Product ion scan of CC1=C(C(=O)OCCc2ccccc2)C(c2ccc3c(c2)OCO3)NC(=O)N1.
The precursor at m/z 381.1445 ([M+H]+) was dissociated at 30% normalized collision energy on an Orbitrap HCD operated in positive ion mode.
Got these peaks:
105.0695 100 C8H9+
150.0548 3 C8H8NO2+
175.0391 3
176.0342 7 C9H6NO3+
188.0704 5 C11H10NO2+
216.0658 20 C12H10NO3+
259.1084 2 C14H15N2O3+
338.1395 4 C20H20NO4+
